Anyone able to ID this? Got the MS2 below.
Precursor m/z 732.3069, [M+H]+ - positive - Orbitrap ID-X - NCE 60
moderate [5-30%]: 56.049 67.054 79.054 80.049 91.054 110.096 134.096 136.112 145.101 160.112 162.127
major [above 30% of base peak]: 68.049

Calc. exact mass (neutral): 731.3000. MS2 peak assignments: 160.112 C11H14N+, 91.054 C7H7+, 80.049 C5H6N+, 68.049 C4H6N+, 56.049 C3H6N+. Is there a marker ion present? 91.054 = benzyl/tropylium. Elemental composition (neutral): C35H46FN5O9S. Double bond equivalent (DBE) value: 15. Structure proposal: CC(C)(C)OC(=O)NC1CCCCCC=CC2CC2(C(=O)NS(=O)(=O)C2CC2)NC(=O)C2CC(OC(=O)N3Cc4cccc(F)c4C3)CN2C1=O. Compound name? Danoprevir.
